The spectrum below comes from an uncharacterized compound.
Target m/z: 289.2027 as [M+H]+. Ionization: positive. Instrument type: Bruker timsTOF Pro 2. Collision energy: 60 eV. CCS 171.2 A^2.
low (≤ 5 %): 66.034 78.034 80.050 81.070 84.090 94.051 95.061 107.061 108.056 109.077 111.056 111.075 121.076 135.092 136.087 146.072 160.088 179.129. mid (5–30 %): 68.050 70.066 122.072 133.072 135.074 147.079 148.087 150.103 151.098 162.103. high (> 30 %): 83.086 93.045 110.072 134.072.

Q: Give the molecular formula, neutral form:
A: C16H24N4O
Q: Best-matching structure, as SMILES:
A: Cc1ccnc(NC2CCN(C(=O)C3CCCCC3)C2)n1
